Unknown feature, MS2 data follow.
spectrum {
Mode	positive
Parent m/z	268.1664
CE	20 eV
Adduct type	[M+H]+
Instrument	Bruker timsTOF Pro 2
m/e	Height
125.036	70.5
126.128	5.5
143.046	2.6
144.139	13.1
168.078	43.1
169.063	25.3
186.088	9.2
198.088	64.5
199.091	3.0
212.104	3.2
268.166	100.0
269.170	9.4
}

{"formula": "C13H21N3O3", "smiles": "Cn1nc(C(=O)N2CCOC(C(C)(C)C)C2)cc1O"}
